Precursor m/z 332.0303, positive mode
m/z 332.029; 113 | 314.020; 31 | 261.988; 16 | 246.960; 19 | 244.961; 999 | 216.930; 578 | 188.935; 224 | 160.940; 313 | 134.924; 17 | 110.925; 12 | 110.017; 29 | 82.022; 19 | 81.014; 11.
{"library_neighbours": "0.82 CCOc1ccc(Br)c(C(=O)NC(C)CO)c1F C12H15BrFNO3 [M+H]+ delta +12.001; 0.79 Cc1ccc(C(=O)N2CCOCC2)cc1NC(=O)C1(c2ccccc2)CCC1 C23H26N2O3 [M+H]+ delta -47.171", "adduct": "[M+H]+", "neutral_mass": "331.0219", "formula": "C13H15BrFNO3", "fragments": "244.961 C9H7BrFO2+; 216.930 C7H3BrFO2+; 160.940 C5H3BrF+", "smiles": "CCOc1ccc(Br)c(C(=O)NC2CC(O)C2)c1F", "instrument": "Bruker timsTOF Pro 2", "collision_energy": "stepped 20/40/60 eV", "ccs": "163.9"}
